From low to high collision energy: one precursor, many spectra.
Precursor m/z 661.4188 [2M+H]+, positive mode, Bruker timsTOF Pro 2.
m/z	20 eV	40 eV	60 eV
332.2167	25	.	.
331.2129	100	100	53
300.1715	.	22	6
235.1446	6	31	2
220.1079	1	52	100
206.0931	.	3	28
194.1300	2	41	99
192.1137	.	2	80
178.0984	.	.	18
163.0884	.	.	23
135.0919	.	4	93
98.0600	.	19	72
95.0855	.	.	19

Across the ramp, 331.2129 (C18H27N4O2+) is the base peak at the low end and 220.1079 (C11H14N3O2+) at the high end.
1. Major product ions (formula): 331.2129 C18H27N4O2+; 300.1715 C17H22N3O2+; 235.1446 C13H19N2O2+; 220.1079 C11H14N3O2+; 206.0931 C10H12N3O2+; 194.1300 C10H16N3O+; 192.1137 C10H14N3O+; 178.0984 C9H12N3O+
2. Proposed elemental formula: C18H26N4O2
3. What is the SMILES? Cc1c(C2C(C(=O)NCC3=CCCCC3)CC(=O)N2C)cnn1C
